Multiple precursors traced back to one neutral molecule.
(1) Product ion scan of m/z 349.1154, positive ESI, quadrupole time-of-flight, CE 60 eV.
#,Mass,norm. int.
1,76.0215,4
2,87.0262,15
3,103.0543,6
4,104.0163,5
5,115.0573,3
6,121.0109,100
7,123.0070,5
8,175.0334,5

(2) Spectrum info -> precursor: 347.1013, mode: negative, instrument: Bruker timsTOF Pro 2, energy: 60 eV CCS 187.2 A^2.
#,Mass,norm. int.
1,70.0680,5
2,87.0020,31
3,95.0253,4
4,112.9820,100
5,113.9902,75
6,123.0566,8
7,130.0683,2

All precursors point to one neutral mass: 348.1081 from 349.1154 as [M+H]+; 348.1086 from 347.1013 as [M-H]-.
{"formula": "C16H20N4OS2", "fragments": "from the [M+H]+ precursor, 175.0334 C9H7N2S+; 104.0163 C3H6NOS+; 87.0262 C4H7S+; 76.0215 C2H6NS+", "name": "2,3-dimethyl-N-[(5-phenyl-1,3,4-thiadiazol-2-yl)methyl]thiomorpholine-4-carboxamide", "smiles": "CC1SCCN(C(=O)NCc2nnc(-c3ccccc3)s2)C1C"}
